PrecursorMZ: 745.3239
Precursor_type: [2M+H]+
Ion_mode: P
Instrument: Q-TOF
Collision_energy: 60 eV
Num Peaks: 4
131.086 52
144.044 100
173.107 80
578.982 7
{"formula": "C22H20N4O2", "fragments": "173.107 C11H13N2+; 144.044 C9H6NO+; 131.086 C10H11+", "smiles": "O=C(NCc1nc(C2CCCc3ccccc32)no1)c1cc2ccccc2[nH]1"}
